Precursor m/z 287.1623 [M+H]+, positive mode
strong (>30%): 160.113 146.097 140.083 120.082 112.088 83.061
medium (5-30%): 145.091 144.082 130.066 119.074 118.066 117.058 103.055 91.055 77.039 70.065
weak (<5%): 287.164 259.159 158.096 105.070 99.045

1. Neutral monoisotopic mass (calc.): 286.1542
2. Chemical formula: C14H18N6O
3. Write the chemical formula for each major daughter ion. 160.113 C11H14N+; 146.097 C10H12N+; 130.066 C9H8N+; 120.082 C8H10N+; 118.066 C8H8N+; 117.058 C8H7N+; 83.061 C4H7N2+; 77.039 C6H5+
4. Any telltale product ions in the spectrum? 91.055 = benzyl/tropylium, 77.039 = phenyl
5. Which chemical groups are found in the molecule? amide, aniline nitrogen, benzene ring
6. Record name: N-[2-(2,3-dihydro-1H-indol-1-yl)propyl]-2-(1H-1,2,3,4-tetrazol-1-yl)acetamide
7. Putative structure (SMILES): CC(CNC(=O)Cn1cnnn1)N1CCc2ccccc21
8. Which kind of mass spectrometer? Bruker timsTOF Pro 2
9. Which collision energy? stepped 20/40/60 eV
10. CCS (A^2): 165.2
